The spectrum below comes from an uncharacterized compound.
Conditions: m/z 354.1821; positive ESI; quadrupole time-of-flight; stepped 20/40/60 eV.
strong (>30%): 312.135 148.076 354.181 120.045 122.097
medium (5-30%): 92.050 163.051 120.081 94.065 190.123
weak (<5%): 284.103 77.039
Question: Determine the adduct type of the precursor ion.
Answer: [M+H]+
Question: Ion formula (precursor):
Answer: C20H24N3O3+
Question: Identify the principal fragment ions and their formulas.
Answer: 312.135 C17H18N3O3+; 148.076 C9H10NO+; 120.045 C7H6NO+
Question: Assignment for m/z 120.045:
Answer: C7H6NO+
Question: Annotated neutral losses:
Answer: C3H6 (propene) to 312.135
Question: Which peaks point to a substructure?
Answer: 77.039 = phenyl
Question: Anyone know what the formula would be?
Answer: C20H23N3O3
Question: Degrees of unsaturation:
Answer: 11
Question: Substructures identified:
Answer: amide, aniline nitrogen, benzene ring
Question: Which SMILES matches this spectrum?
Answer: CCN(c1ccc(C(=O)Nc2ccc3c(c2)oc(=O)n3C)cc1)C(C)C
